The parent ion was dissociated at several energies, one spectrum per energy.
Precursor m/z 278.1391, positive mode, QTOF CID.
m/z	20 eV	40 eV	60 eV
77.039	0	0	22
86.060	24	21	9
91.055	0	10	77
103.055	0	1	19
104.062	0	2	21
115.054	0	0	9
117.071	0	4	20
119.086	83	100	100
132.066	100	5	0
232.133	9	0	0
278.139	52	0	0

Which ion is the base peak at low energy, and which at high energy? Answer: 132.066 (C5H10NO3+) and 119.086 (C9H11+), respectively.
{"adduct": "[M+H]+", "formula": "C15H19NO4", "smiles": "Cc1ccc(C)c(CC(=O)N2CCOC(C(=O)O)C2)c1", "name": "4-[2-(2,5-dimethylphenyl)acetyl]morpholine-2-carboxylic acid"}
